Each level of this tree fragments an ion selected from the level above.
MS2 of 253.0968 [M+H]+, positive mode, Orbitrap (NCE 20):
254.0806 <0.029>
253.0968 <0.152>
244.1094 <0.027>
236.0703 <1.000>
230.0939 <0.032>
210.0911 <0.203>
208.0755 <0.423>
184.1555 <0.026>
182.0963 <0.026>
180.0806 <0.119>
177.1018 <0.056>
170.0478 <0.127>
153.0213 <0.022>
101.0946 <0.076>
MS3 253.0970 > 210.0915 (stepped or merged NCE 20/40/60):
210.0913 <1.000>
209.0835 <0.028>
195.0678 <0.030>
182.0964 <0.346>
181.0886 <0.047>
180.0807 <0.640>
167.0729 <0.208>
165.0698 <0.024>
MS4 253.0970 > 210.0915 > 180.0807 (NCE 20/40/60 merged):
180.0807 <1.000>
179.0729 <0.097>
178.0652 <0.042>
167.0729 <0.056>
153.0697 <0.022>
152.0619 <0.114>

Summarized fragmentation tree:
C15H13N2O2+ -(CHNO)-> C14H12NO+ -(CH2O)-> C13H10N+
What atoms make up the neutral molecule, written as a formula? C15H12N2O2
What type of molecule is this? Organoheterocyclic compounds > Benzazepines > Dibenzazepines
Identity: Oxcarbazepine
Assigned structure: NC(=O)N1c2ccccc2CC(=O)c2ccccc21
